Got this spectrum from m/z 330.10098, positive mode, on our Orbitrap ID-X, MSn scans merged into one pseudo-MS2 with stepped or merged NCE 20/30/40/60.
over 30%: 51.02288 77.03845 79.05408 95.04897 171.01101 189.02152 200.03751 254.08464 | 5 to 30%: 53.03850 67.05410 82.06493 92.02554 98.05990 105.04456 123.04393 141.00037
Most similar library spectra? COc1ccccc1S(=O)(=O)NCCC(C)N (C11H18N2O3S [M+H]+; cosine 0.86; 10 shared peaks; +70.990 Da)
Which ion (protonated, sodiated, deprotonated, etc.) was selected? [M+H]+
From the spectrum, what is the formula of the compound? C14H19NO6S
Formula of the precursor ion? C14H20NO6S+
Top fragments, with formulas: 200.03751 C8H10NO3S+, 189.02152 C7H9O4S+, 171.01101 C7H7O3S+, 95.04897 C6H7O+, 77.03845 C6H5+
From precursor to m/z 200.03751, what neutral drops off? C6H10O3
Detected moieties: carboxylic acid; methoxy; sulfonamide; benzene ring; piperidine
Annotation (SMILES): COc1ccccc1S(=O)(=O)N1CCC(OCC(=O)O)CC1
